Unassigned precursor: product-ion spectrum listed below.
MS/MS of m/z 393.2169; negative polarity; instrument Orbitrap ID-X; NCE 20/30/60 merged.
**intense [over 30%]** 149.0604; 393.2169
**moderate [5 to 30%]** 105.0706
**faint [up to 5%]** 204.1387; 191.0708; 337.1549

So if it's [M-H]-, the molecule itself is 393.2169 + 1.0073 = 394.2242 Da.
5 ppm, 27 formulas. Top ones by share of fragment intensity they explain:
C17H27FN8O2 +0.2 ppm, 96%
C19H30F4N2O2 -0.4 ppm, 96%
C14H28F2N8O3 -2.7 ppm, 97%
C24H30N2O3 -3.7 ppm, 100%
C15H32FN6O3P -4.0 ppm, 97%
Chosen: C24H30N2O3. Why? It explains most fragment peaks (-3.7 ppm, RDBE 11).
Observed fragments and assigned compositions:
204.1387 C13H18NO-, loss of C11H11NO2
149.0604 C9H9O2-, loss of C15H20N2O
105.0706 C8H9-, loss of C16H20N2O3
Here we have chromafenozide, C24H30N2O3, whose SMILES is C1COc2ccc(C(=O)NN(C(=O)c3cc(C)cc(C)c3)C(C)(C)C)c(C)c2C1.
Assign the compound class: Organoheterocyclic compounds > Benzopyrans > 1-benzopyrans
